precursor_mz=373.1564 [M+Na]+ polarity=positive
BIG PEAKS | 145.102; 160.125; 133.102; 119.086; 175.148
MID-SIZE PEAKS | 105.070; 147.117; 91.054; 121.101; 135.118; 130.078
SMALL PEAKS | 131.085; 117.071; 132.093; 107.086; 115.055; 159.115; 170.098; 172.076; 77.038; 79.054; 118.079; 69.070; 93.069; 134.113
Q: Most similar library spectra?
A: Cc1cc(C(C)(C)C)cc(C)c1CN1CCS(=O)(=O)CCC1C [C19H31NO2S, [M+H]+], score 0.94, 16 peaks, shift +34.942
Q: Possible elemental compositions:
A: C18H26N2O3S (+2.2 ppm), C14H26N2O8 (-5.0 ppm), C20H27ClO3 (+6.6 ppm), C15H22N6O4 (-8.8 ppm); 53 CHNOPSFCl formulas within 10 ppm
Q: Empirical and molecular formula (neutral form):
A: C18H26N2O3S
Q: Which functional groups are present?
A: sulfone, benzene ring
Q: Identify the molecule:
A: 2-{1-[(4-tert-butyl-2,6-dimethylphenyl)methanesulfonyl]ethyl}-5-methyl-1,3,4-oxadiazole
Q: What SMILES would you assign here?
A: Cc1nnc(C(C)S(=O)(=O)Cc2c(C)cc(C(C)(C)C)cc2C)o1
Q: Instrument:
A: Bruker timsTOF Pro 2
Q: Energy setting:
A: 60 eV
Q: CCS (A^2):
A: 185.2
